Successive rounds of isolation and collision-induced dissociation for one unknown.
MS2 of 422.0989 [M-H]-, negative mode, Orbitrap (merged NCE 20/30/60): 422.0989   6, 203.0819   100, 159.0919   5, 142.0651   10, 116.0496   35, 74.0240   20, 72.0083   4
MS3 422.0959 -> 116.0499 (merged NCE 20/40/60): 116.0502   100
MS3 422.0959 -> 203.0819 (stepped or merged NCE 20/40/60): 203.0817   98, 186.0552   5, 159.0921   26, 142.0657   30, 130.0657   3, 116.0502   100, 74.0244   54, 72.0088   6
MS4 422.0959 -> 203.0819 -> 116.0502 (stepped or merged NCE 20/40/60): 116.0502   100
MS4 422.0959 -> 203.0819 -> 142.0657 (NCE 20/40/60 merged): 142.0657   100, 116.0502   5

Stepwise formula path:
C22H17FN3O3S- -(C14H11FN2O3S)-> C8H6N-
C22H17FN3O3S- -(C11H6FNOS)-> C11H11N2O2- -(C3H5NO2)-> C8H6N-
C22H17FN3O3S- -(C11H6FNOS)-> C11H11N2O2- -(CH3NO2)-> C10H8N-
- Give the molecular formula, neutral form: C22H18FN3O3S
- Resolved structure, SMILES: O=C(Cc1csc(-c2ccc(F)cc2)n1)NC(Cc1c[nH]c2ccccc12)C(=O)O
